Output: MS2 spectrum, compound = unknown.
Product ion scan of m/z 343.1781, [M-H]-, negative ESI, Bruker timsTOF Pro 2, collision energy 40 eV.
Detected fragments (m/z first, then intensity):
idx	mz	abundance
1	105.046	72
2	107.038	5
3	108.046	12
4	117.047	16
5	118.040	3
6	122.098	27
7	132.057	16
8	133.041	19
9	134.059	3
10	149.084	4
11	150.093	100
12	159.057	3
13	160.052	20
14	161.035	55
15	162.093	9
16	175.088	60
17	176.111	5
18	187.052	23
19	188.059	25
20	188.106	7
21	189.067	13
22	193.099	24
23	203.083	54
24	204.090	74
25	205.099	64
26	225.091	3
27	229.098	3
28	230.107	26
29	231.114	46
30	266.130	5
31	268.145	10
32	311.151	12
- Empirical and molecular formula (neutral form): C18H24N4O3
- Rings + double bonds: 9
- Enter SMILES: COC1CC(c2ncc[nH]2)N(C(=O)c2cc(O)nc(CC(C)C)c2)C1
